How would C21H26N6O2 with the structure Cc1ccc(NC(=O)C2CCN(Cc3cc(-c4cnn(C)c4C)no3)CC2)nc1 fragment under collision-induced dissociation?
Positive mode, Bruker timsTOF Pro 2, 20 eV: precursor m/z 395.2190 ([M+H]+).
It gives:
Large, > 30 % | 395.220, 287.151
Medium, 5–30 % | 259.156, 232.145, 176.083
Small, ≤ 5 % | 284.141
Ion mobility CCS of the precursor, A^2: 200.2
